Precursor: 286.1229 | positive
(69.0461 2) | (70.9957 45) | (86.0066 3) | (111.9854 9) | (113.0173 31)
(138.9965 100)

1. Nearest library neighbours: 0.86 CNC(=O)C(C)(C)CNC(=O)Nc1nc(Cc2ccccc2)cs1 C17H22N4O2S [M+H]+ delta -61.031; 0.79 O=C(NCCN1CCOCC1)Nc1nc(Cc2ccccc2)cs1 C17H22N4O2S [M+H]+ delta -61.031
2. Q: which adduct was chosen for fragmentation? [M+H]+
3. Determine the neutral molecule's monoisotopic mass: 285.1147
4. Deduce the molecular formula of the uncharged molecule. C12H19N3O3S
5. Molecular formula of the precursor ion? C12H20N3O3S+
6. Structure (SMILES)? CCOC(=O)Cc1csc(NC(=O)N(C)C(C)C)n1
7. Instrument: Bruker timsTOF Pro 2
8. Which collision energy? 60 eV
9. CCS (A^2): 171.2
